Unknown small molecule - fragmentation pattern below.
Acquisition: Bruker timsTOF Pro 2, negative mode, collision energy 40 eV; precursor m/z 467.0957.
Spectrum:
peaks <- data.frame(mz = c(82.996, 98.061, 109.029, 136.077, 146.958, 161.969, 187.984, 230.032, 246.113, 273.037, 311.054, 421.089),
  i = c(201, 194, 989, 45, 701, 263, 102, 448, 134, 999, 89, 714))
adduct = [M+HCOO]-
formula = C19H22N2O5S2
name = N-[(2,3-dihydro-1,4-benzodioxin-2-yl)methyl]-1-(thiophene-2-sulfonyl)piperidine-3-carboxamide
smiles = O=C(NCC1COc2ccccc2O1)C1CCCN(S(=O)(=O)c2cccs2)C1
